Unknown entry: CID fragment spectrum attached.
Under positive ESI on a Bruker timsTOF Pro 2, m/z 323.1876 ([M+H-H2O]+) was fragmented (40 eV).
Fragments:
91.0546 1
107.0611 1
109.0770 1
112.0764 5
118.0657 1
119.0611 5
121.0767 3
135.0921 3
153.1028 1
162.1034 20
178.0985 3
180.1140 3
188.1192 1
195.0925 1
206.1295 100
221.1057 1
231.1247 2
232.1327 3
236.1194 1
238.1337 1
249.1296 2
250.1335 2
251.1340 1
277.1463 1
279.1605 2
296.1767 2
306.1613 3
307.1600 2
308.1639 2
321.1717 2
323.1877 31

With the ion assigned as [M+H-H2O]+, the free molecule has mass 323.1876 + 17.0033 = 340.1909.
My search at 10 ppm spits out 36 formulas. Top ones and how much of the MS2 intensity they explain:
C16H25FN4O3 -0.5 ppm, 94%
C10H26FN8O2P +2.5 ppm, 80%
C19H24N4O2 +2.8 ppm, 95%
C9H22F2N10O2 +4.0 ppm, 80%
C16H28N4O2S -7.1 ppm, 89%
Tie-break: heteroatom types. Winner C19H24N4O2 (+2.8 ppm, RDBE 10); runner-up C16H25FN4O3 needs more element kinds.
Peak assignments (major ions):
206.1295 C11H16N3O+, loss of C8H7N
178.0985 C9H12N3O+, loss of C10H11N
162.1034 C9H12N3+, loss of C10H11NO
121.0767 C7H9N2+, loss of C12H14N2O
119.0611 C7H7N2+, loss of C12H16N2O
112.0764 C6H10NO+, loss of C13H13N3
Possible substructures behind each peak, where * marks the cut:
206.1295 *CCC(*)NC(=O)CCc1c(C)n[nH]c1C
178.0985 *C(*)NC(=O)CCc1c(C)n[nH]c1C
121.0767 *CCc1c(C)n[nH]c1C
Taken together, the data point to N-(1-acetyl-1,2,3,4-tetrahydroquinolin-4-yl)-3-(3,5-dimethyl-1H-pyrazol-4-yl)propanamide (C19H24N4O2; CC(=O)N1CCC(NC(=O)CCc2c(C)n[nH]c2C)c2ccccc21).
Because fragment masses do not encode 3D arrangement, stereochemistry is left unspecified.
